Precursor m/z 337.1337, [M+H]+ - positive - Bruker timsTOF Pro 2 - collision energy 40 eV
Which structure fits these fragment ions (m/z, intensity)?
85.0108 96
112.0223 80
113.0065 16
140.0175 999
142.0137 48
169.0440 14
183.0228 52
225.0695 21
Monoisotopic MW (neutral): 336.1256
m/z 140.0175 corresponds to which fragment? C6H6NOS+
The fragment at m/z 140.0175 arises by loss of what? C9H15N3O2
Suggest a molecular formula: C15H20N4O3S
Anyone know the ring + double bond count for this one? 8
Annotated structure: n1csc(C(=O)N2CCOCC2c2nnc(C(C)C)o2)c1CC
